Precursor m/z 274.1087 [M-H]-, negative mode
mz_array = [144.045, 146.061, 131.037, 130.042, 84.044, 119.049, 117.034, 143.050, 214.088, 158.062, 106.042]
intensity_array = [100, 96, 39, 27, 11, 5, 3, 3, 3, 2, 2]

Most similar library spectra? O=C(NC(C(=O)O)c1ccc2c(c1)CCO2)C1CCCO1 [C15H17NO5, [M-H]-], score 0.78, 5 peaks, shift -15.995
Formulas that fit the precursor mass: C15H17NO4 (+0.8 ppm), C13H19F2NOS (+1.6 ppm), C10H17F4NO3 (+5.5 ppm); 18 CHNOPSFCl formulas within 10 ppm
Composition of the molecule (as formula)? C15H17NO4
Output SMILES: C1(C(=O)O)(C(=O)NC2CCc3c(OC)cccc32)CC1
What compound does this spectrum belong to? 1-[(4-methoxy-2,3-dihydro-1H-inden-1-yl)carbamoyl]cyclopropane-1-carboxylic acid
Instrument: Bruker timsTOF Pro 2
Which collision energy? 60 eV
CCS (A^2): 172.3
